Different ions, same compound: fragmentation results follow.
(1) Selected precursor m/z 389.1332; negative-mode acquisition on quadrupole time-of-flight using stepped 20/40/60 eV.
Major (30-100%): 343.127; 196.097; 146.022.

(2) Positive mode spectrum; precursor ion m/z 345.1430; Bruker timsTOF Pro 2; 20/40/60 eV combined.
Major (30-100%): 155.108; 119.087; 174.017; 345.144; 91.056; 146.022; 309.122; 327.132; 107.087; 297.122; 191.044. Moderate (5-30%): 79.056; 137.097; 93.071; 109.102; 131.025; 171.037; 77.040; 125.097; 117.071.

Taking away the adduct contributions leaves 344.1350 from 389.1332 as [M+HCOO]-, 344.1357 from 345.1430 as [M+H]+.
Chemical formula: C16H19F3N2O3
Fragmentation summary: from the [M+HCOO]- precursor, 343.127 C16H18F3N2O3-, 196.097 C10H14NO3-, 146.022 C6H3F3N-
Structure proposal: C12(CO)CCCC(CNC(=O)c3cccnc3C(F)(F)F)(C1)OC2
